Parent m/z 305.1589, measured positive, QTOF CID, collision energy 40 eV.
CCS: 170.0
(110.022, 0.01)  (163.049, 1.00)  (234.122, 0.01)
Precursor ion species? [M+H]+
What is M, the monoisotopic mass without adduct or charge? 304.1511
Give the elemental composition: C13H19F3N4O
Tentative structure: C1CCN(Cc2cc(C(F)(F)F)nn2C)C(CC)C(=O)N1
